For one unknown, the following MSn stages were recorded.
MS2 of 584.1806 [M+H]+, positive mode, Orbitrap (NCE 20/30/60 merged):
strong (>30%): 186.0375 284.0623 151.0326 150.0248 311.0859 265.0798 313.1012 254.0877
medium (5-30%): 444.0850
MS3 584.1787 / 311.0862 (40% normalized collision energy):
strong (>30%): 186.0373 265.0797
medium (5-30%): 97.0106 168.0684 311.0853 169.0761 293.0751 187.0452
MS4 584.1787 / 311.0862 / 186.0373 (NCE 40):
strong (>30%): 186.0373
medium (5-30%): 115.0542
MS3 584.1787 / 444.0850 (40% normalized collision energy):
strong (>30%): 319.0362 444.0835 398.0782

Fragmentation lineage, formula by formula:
C31H30N5O3S2+, minus C7H12N2O gives C24H18N3O2S2+
{"formula": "C31H29N5O3S2", "smiles": "NCc1ccc(OCCCc2sc(-c3ccc4c(c3)C(=NNc3nc5ccccc5s3)CCC4)nc2C(=O)O)cc1"}
